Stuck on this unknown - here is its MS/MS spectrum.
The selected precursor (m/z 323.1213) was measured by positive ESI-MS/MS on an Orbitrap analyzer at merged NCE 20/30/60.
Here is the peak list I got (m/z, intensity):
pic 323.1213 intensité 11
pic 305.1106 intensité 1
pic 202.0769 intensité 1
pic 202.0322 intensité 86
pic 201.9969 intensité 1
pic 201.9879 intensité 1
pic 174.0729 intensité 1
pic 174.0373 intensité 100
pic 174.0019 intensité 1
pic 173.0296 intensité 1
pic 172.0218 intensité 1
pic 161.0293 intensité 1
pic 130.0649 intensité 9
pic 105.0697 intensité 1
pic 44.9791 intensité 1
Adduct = [M+H]+
Formula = C19H18N2OS
Smiles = c12cccnc1c(SCC(=O)Nc1c(C)cccc1C)ccc2
